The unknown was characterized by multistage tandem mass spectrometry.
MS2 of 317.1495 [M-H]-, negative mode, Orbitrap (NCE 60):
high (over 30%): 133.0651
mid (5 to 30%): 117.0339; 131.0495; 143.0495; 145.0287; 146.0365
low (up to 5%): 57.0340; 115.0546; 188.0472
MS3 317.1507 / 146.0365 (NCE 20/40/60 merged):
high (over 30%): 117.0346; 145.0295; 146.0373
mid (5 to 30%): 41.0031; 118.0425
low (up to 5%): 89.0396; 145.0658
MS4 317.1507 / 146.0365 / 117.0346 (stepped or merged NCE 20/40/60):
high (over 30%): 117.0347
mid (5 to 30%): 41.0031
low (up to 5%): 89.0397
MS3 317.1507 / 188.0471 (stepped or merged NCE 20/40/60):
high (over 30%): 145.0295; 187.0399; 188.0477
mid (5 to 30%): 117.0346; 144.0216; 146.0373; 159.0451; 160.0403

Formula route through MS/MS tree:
C17H21N2O4-, minus C8H15N2O2 gives C9H6O2-, minus CHO gives C8H5O-
C17H21N2O4-, minus C6H13N2O gives C11H8O3-
{"formula": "C17H22N2O4", "smiles": "C1(=O)C(O)=C(C(C)=O)C(c2ccccc2OC)N1CCN(C)C", "name": "4-acetyl-1-[2-(dimethylamino)ethyl]-3-hydroxy-5-(2-methoxyphenyl)-1,5-dihydro-2H-pyrrol-2-one"}
